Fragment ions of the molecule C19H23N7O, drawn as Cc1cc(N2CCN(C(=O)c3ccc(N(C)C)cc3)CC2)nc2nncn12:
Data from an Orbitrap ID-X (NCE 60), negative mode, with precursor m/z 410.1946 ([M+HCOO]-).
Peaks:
strong (>30%): 44.998 174.079
medium (5-30%): 147.068
